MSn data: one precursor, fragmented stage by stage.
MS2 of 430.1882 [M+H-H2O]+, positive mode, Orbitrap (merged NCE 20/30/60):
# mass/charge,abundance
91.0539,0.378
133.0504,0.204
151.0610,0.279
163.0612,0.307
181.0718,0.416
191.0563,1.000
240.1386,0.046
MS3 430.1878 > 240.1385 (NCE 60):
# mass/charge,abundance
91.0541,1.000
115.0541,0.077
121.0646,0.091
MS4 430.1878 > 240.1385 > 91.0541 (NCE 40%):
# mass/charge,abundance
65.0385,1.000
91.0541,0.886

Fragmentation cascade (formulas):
C24H24N5O3+ -(C8H6N4O2)-> C16H18NO+ -(C9H11NO)-> C7H7+
Formula: C24H25N5O4
Smiles: COc1cccc(C(O)CN(Cc2ccccc2)C(=O)Cn2cnc3c(cnn3C)c2=O)c1
